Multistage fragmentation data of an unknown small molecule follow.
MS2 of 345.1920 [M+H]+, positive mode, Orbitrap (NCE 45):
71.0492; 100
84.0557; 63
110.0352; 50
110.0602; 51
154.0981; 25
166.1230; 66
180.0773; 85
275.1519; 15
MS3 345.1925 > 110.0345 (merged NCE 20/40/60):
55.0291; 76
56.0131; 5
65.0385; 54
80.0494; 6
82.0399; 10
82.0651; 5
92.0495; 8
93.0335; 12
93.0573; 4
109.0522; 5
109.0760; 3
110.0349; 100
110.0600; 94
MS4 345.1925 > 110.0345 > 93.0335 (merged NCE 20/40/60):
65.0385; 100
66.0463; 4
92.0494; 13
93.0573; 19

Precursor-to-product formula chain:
C18H25N4O3+ -(C14H21NO2)-> C4H4N3O+
Chemical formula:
C18H24N4O3
Output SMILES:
c1cc(OCCCC)ccc1NC(=O)Nc1cnn(C2CCOC2)c1
